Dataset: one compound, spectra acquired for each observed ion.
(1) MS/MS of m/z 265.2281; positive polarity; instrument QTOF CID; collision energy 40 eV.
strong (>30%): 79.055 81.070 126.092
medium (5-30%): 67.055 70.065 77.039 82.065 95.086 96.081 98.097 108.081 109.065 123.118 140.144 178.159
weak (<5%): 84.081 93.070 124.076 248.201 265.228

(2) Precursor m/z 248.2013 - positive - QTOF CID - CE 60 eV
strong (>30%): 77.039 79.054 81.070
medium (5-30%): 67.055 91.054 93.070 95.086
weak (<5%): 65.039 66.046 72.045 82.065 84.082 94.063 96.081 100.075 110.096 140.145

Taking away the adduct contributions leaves 264.2208 from 265.2281 as [M+H]+, 264.2206 from 248.2013 as [M+H-NH3]+.
Formula	C16H28N2O
Fragments	from the [M+H]+ precursor, 140.144 C9H18N+; 126.092 C7H12NO+; 82.065 C5H8N+; 81.070 C6H9+; 79.055 C6H7+
Smiles	C1CC(C2CCCCN2C(=O)C2CCC(N)CC2)C1
Name	(1r,4r)-4-(2-cyclobutylpiperidine-1-carbonyl)cyclohexan-1-amine
